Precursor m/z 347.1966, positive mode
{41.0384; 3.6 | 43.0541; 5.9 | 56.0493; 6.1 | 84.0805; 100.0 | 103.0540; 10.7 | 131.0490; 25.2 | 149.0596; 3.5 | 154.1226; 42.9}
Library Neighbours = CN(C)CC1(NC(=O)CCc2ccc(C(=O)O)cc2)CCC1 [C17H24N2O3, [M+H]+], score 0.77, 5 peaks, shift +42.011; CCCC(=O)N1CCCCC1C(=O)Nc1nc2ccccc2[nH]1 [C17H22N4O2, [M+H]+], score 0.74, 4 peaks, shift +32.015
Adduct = [M+H]+
Candidate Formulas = C19H26N2O4 (+0.2 ppm), C19H32ClFS (-1.2 ppm), C20H27FN2S (+4.1 ppm); 20 CHNOPSFCl formulas within 5 ppm
Formula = C19H26N2O4
Fragments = 154.1226 C9H16NO+, 149.0596 C9H9O2+, 131.0490 C9H7O+, 103.0540 C8H7+, 84.0805 C5H10N+, 56.0493 C3H6N+, 43.0541 C3H7+, 41.0384 C3H5+
Diagnostic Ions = 84.0805 = tetrahydropyridinium (piperidine type)
Name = 2-{3-[3-(2-methylpropanamido)piperidin-1-yl]-3-oxopropyl}benzoic acid
Smiles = CC(C)C(=O)NC1CCCN(C(=O)CCc2ccccc2C(=O)O)C1
Instrument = Orbitrap ID-X
Collision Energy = NCE 60%
